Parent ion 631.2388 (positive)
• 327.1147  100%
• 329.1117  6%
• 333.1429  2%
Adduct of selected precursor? [2M+Na]+
What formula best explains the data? C16H20N2O2S
Instrument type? Bruker timsTOF Pro 2
Which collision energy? stepped 20/40/60 eV
Collision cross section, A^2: 248.3
